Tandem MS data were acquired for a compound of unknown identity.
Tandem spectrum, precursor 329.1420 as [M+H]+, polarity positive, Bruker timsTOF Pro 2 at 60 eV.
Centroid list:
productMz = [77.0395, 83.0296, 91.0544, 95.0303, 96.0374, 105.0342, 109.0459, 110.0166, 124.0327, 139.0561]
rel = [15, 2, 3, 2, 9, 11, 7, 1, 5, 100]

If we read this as [M+H]+, the neutral should be 329.1420 - 1.0073 = 328.1347 Da.
Mass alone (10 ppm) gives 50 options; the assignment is C17H17FN4O2, error +3.6 ppm, RDBE 11.
Product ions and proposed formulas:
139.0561 C8H8FO+, loss of C9H10N4O
109.0459 C7H6F+, loss of C10H12N4O2; fluorobenzyl
96.0374 C6H5F+, loss of C11H13N4O2
Observed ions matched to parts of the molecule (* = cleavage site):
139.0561 *Cc1ccc(OC)c(F)c1
109.0459 *Cc1ccc(*)c(F)c1
96.0374 *c1ccc(*)c(F)c1
Everything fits COc1ccc(CN(C)C(=O)Cn2nnc3ccccc32)cc1F, a C17H17FN4O2 molecule.
